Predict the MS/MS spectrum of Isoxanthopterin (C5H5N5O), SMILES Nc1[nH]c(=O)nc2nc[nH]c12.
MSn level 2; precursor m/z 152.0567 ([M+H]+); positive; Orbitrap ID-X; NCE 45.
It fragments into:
high: [135.0298 [C5H3N4O+]]
mid: [80.0239	107.0348 [C4H3N4+]	109.0505 [C4H5N4+]	110.0345	134.0458 [C5H4N5+]	152.0564 [C5H6N5O+]]
low: [43.0290	108.0190]
